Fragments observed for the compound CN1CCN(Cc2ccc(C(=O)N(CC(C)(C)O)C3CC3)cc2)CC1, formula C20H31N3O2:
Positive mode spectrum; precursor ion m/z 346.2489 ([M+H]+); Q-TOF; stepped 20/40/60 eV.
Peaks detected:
    [91.055, 43] (C7H7+)
    [105.070, 18]
    [112.113, 14] (C7H14N+)
    [129.070, 16] (C10H9+)
    [131.085, 18] (C10H11+)
    [144.082, 14] (C10H10N+)
    [157.089, 18] (C11H11N+)
    [183.117, 17]
    [200.144, 19] (C14H18N+)
    [217.134, 26] (C13H17N2O+)
    [328.239, 65] (C20H30N3O+)
    [346.250, 100] (C20H32N3O2+)
CCS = 195.8
